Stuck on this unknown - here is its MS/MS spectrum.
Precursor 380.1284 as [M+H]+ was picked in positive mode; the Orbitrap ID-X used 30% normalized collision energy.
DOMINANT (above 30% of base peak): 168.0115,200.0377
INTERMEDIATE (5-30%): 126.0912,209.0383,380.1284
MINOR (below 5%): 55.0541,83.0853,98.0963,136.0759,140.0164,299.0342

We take [M+H]+, so the intact neutral weighs 380.1284 - 1.0073 = 379.1211 Da.
Of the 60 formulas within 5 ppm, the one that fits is C17H21N3O5S (+2.5 ppm, RDBE 9).
What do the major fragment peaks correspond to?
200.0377 C8H10NO3S+, loss of C9H12N2O2
168.0115 C7H6NO2S+, loss of C10H16N2O3
126.0912 C7H12NO+, loss of C10H10N2O4S
Fragment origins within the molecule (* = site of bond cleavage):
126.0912 *C(=O)N1CCCCCC1
Conclusion: METHYL [3-(1-AZEPANYLCARBONYL)-4,4-DIOXIDO-1H-4,1,2-BENZOTHIADIAZIN-1-YL]ACETATE, C17H21N3O5S, COC(=O)CN1N=C(C(=O)N2CCCCCC2)S(=O)(=O)c2ccccc21.
